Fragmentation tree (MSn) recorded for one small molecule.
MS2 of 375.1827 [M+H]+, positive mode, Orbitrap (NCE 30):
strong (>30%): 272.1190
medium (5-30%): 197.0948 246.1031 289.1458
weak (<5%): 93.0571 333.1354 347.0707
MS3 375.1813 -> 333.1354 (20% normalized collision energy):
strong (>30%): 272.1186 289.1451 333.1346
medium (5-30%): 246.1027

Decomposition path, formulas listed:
C22H23N4O2+ -(C3H6)-> C19H17N4O2+
{"formula": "C22H22N4O2", "smiles": "c1cc2c(cc1C#N)c1c(n2Cc2ccccn2)CC(NC(=O)OC(C)C)C1"}
